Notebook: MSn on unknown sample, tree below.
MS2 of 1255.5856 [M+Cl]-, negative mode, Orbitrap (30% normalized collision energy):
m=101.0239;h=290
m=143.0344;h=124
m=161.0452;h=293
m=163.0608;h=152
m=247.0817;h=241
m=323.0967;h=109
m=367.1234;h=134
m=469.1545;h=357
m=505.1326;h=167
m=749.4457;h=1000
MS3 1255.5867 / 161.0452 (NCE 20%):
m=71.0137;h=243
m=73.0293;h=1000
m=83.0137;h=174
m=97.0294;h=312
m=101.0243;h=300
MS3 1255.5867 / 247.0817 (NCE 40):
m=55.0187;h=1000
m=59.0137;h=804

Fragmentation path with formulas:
C59H96ClO26-, minus C53H87ClO21 gives C6H9O5-
C59H96ClO26-, minus C49H81ClO19 gives C10H15O7-
Neutral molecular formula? C59H96O26. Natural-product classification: Terpenoids; Triterpenoids. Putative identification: Anemoside B4. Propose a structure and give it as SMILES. C=C(C)C1CCC2(C(=O)OC3OC(COC4OC(CO)C(OC5OC(C)C(O)C(O)C5O)C(O)C4O)C(O)C(O)C3O)CCC3(C)C(CCC4C5(C)CCC(OC6OCC(O)C(O)C6OC6OC(C)C(O)C(O)C6O)C(C)(CO)C5CCC43C)C12. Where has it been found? Pulsatilla chinensis, Pulsatilla cernua.
